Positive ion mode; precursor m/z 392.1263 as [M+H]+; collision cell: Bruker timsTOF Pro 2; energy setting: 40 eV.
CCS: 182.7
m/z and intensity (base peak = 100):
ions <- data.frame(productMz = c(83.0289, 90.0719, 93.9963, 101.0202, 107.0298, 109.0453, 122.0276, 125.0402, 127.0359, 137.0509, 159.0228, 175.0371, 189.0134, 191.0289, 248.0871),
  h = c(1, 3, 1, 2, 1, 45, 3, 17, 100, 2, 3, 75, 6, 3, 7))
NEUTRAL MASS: 391.1177
FRAGMENTS: 175.0371 C8H6F3O+; 127.0359 C7H5F2+; 109.0453 C7H6F+
FORMULA: C16H20F3N3O3S
GROUPS: sulfonamide, benzene ring, pyrazole, aryl fluoride
SMILES: CCN(C)S(=O)(=O)c1c(C)nn(Cc2cc(F)ccc2OC(F)F)c1C
